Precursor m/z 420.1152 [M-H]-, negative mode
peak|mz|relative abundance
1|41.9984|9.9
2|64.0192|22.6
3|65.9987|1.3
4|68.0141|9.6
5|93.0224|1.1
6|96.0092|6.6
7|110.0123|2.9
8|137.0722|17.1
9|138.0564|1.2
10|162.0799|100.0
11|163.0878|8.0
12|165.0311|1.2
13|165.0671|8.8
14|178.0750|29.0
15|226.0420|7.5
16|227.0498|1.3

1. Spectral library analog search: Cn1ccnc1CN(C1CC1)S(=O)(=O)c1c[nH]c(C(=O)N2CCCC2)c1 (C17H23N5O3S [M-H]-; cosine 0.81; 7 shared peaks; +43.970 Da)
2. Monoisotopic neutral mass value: 421.1227
3. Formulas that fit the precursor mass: C20H24ClN3O3S (-0.5 ppm), C21H17ClFN7 (+1.6 ppm), C20H27Cl2F2NS (+3.7 ppm); 97 CHNOPSFCl formulas within 5 ppm
4. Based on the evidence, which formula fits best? C20H24ClN3O3S
5. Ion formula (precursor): C20H23ClN3O3S-
6. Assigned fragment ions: 137.0722 C7H9N2O-, 64.0192 C4H2N-, 41.9984 CNO-
7. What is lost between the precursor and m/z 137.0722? C13H14ClNO2S
8. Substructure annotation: amide; sulfonamide; benzene ring; pyrrolidine; aryl chloride
9. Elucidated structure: O=C(c1cc(S(=O)(=O)N2CCCC2Cc2ccccc2Cl)c[nH]1)N1CCCC1
10. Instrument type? Orbitrap ID-X
11. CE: NCE 60
